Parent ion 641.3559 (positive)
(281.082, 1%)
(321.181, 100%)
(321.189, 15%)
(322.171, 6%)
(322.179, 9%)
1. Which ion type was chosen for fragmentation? [2M+H]+
2. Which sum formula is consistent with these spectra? C17H24N2O4
3. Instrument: Bruker timsTOF Pro 2
4. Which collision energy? 20 eV
5. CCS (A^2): 240.3
